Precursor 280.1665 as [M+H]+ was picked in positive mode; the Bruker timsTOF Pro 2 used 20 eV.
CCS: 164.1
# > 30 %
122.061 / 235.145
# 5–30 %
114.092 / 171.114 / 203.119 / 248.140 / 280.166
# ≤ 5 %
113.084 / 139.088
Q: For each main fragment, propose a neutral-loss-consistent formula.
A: 235.145 C13H19N2O2+, 171.114 C8H15N2O2+, 122.061 C7H8NO+
Q: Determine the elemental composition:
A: C14H21N3O3
Q: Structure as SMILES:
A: COCC1(C(N)=O)CCCN1Cc1ncc(C2CC2)o1
